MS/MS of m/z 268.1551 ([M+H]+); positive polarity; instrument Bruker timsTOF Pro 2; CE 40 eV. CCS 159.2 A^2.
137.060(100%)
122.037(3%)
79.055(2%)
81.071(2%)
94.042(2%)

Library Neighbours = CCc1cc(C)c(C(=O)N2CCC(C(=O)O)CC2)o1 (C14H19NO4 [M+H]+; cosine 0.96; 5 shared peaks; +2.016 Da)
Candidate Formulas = C14H21NO4 (+2.9 ppm), C12H26FNS2 (-4.7 ppm), C8H22N5O3P (+6.7 ppm); 13 CHNOPSFCl formulas within 10 ppm
Formula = C14H21NO4
Fragments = 137.060 C8H9O2+
Rdbe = 5
Groups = carboxylic acid, amide, furan
Smiles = CCc1cc(C)c(C(=O)N(CC)CC(C)C(=O)O)o1
